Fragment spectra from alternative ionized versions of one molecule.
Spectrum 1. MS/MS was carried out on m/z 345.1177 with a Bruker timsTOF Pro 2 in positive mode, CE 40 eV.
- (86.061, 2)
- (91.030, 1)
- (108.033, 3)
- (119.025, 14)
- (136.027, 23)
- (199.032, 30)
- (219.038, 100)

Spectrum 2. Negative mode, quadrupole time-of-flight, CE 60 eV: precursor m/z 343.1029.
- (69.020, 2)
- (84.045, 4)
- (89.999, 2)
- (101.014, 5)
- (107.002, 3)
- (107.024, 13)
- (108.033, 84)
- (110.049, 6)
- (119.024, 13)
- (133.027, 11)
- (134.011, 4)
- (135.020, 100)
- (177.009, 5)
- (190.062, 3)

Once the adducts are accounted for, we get 344.1104 from 345.1177 as [M+H]+, 344.1102 from 343.1029 as [M-H]-.
{"formula": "C14H15F3N4O3", "fragments": "from the [M+H]+ precursor, 219.038 C8H6F3N2O2+; 199.032 C8H5F2N2O2+", "smiles": "Cc1noc(C)c1N(C)C(=O)Nc1ccc(OCC(F)(F)F)nc1"}
